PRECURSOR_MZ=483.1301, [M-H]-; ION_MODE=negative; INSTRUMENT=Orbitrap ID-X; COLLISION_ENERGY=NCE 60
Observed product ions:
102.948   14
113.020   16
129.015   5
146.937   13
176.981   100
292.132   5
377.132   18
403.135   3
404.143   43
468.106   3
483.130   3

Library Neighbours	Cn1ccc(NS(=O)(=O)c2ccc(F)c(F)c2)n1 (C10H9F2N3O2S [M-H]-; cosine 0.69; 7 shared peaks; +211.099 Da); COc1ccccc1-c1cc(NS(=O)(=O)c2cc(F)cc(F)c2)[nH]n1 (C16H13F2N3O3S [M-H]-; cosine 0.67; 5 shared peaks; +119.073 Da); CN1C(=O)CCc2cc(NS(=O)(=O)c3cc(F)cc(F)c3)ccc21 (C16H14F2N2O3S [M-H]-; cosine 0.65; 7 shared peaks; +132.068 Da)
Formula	C24H22F2N4O3S
